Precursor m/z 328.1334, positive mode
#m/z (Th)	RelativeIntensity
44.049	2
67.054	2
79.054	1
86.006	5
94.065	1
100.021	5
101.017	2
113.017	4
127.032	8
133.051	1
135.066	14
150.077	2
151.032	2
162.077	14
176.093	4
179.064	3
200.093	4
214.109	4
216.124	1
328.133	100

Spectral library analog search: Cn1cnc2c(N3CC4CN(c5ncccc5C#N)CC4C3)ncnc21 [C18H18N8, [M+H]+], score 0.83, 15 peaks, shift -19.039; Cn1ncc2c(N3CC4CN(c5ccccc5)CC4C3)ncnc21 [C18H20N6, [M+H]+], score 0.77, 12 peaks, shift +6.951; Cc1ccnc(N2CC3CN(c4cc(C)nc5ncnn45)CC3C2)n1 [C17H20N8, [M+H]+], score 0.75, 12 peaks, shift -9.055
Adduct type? [M+H]+
Formula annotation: C15H17N7S
The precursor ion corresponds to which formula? C15H18N7S+
Which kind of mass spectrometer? Orbitrap ID-X
CE: stepped or merged NCE 20/60
